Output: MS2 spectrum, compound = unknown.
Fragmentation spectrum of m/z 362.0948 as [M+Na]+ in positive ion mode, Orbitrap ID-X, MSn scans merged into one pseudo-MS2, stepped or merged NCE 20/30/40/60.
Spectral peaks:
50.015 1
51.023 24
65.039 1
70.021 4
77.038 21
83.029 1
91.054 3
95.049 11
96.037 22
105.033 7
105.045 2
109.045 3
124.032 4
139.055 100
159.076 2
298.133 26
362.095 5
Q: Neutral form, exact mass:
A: 339.1053
Q: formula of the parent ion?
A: C15H18FN3NaO3S+
Q: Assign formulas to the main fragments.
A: 124.032 C7H5FO+; 105.033 C7H5O+; 96.037 C6H5F+; 77.038 C6H5+
Q: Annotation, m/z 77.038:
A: C6H5+
Q: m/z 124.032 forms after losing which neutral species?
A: C8H13N3NaO2S
Q: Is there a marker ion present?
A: 109.045 = fluorobenzyl, 91.054 = benzyl/tropylium, 77.038 = phenyl
Q: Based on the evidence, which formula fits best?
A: C15H18FN3O3S
Q: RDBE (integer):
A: 8
Q: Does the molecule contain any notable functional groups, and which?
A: sulfone, methoxy, benzene ring, aryl fluoride
Q: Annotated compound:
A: 3-[(3-fluoro-4-methoxyphenyl)methanesulfonyl]-5H,6H,7H,8H,9H-[1,2,4]triazolo[4,3-a]azepine
Q: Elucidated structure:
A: COc1ccc(CS(=O)(=O)c2nnc3n2CCCCC3)cc1F
